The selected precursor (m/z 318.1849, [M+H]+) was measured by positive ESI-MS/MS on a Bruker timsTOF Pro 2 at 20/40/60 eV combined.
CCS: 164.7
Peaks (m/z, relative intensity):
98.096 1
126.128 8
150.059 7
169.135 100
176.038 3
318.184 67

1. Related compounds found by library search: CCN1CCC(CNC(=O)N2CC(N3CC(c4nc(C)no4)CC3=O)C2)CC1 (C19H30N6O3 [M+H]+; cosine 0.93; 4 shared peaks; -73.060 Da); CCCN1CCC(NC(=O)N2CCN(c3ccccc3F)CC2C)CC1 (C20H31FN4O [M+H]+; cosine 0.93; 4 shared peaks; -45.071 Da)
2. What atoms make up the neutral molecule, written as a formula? C14H27N3O3S
3. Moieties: sulfone, tertiary amine, urea, piperidine, pyrrolidine
4. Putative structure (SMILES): CN1CCC(CCNC(=O)N2CCC(S(C)(=O)=O)C2)CC1
